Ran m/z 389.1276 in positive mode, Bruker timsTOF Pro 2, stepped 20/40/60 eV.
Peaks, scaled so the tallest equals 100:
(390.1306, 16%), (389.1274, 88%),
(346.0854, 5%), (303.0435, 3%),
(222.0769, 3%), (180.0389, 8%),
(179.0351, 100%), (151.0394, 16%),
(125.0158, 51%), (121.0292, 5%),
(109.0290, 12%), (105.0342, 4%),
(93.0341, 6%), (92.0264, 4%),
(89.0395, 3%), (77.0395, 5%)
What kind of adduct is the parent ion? [M+H]+
Give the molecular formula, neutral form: C20H21ClN2O4
Propose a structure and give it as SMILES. O=C(O)COc1cccc(C(=O)N2CCN(Cc3ccccc3Cl)CC2)c1
